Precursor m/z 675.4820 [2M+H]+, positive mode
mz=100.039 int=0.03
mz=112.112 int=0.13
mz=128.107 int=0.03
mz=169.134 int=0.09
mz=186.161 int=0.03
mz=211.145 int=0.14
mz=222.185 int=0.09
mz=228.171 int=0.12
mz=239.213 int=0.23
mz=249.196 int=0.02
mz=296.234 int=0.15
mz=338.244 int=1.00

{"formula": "C18H31N3O3", "fragments": "338.244 C18H32N3O3+; 296.234 C16H30N3O2+; 239.213 C14H27N2O+", "smiles": "CC(=O)NCC(=O)NCC1CCC(NC(=O)CC2CCCC2)CC1", "instrument": "Bruker timsTOF Pro 2", "collision_energy": "20/40/60 eV combined", "ccs": "267.7"}
